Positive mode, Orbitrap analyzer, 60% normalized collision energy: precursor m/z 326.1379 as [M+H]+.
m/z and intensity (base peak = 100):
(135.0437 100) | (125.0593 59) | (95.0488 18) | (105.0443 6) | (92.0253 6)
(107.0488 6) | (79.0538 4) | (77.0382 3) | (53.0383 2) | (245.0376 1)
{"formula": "C19H19NO4", "smiles": "c1ccc2cc(C(CNC(=O)c3cccc(OC)c3)OC)oc2c1"}
